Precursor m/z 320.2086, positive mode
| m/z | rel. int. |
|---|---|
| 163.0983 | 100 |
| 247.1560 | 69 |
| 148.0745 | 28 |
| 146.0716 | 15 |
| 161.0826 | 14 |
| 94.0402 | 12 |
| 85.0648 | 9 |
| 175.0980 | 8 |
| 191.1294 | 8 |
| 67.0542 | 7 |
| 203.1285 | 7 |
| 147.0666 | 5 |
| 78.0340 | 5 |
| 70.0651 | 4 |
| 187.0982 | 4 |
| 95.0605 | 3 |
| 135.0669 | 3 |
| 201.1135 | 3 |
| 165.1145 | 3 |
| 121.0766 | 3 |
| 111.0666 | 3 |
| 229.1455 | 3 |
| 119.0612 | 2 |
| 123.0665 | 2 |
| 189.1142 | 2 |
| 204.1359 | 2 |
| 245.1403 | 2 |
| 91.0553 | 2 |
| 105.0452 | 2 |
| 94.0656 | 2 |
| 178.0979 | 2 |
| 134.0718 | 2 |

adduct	[M+H]+
neutral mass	319.2008
formula	C16H25N5O2
smiles	CN(C)C(=O)C1CCCN1c1nccc(NC2CCCOC2)n1
instrument	Bruker timsTOF Pro 2
collision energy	60 eV
ccs	176.4
